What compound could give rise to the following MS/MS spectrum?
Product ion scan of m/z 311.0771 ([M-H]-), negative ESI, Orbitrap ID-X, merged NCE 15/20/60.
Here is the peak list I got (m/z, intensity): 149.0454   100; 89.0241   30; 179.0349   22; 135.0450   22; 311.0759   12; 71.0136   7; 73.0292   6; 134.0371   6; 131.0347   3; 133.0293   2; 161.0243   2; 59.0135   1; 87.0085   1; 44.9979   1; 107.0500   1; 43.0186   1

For [M-H]- the neutral molecule weighs 311.0771 + 1.0073 = 312.0844.
5 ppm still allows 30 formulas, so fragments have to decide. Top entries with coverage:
C12H18F2O5S +0.2 ppm, 87%
C14H16O8 -0.5 ppm, 100%
C10H12F4N4O3 -0.6 ppm, 87%
C9H13N8O3P -1.4 ppm, 88%
C7H13F5N4O4 -4.2 ppm, 98%
Candidate C14H16O8 preferred (-0.5 ppm, RDBE 7); candidates such as C7H13F5N4O4 achieve the same coverage only with more heteroatom kinds.
Reading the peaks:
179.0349 C9H7O4-, loss of C5H8O4; caffeate
149.0454 C5H9O5-, loss of a caffeoyl unit (C9H6O3)
135.0450 C8H7O2-, loss of C6H8O6
134.0371 C8H6O2-, loss of C6H9O6
89.0241 C3H5O3-, loss of C11H10O5
73.0292 C3H5O2-, loss of C11H10O6
71.0136 C3H3O2-, loss of C11H12O6
Assign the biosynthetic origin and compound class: Shikimates and Phenylpropanoids > Phenylpropanoids (C6-C3) > Cinnamic acids and derivatives
Name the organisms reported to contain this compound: Bidens pilosa
These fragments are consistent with 4-[(E)-3-(3,4-dihydroxyphenyl)prop-2-enoyl]oxy-2,3-dihydroxy-2-methylbutanoic acid, C14H16O8 (CC(O)(C(=O)O)C(O)COC(=O)C=Cc1ccc(O)c(O)c1).
